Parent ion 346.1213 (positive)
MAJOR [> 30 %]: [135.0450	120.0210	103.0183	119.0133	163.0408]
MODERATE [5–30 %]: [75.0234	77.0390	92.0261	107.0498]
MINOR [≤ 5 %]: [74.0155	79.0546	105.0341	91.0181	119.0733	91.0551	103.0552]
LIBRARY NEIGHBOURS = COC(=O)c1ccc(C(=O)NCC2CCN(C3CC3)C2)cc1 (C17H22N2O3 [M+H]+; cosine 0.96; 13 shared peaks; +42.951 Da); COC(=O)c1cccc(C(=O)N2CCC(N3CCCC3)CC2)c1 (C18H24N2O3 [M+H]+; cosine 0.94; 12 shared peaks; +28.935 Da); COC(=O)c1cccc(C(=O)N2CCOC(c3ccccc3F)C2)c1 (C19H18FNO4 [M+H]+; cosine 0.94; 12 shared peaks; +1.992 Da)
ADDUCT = [M+H]+
FORMULA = C19H20ClNO3
DIAGNOSTIC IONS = 105.0341 = benzoyl, 77.0390 = phenyl
SMILES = CCc1ccc(Cl)c(CC)c1NC(=O)c1cccc(C(=O)OC)c1
INSTRUMENT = Bruker timsTOF Pro 2
COLLISION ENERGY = 60 eV
CCS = 184.2
